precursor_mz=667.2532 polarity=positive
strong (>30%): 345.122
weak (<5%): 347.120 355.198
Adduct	[2M+Na]+
Formula	C19H18N2O3
Instrument	Bruker timsTOF Pro 2
Collision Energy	20 eV
Ccs	255.1
